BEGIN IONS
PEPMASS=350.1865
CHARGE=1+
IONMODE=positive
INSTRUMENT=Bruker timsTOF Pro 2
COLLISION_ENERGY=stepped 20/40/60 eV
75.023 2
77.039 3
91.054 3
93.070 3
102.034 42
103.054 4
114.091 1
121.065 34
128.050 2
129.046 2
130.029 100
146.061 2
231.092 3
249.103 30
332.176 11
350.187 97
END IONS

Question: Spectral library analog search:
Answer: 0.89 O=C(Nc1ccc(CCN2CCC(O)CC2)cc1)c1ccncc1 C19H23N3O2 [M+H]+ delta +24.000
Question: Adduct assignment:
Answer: [M+H]+
Question: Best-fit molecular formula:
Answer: C21H23N3O2
Question: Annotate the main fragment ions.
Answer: 332.176 C21H22N3O+; 249.103 C16H13N2O+; 130.029 C8H4NO+; 103.054 C8H7+; 102.034 C7H4N+; 93.070 C7H9+; 77.039 C6H5+
Question: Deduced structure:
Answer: N#Cc1ccc(C(=O)Nc2ccc(CCN3CCC(O)CC3)cc2)cc1
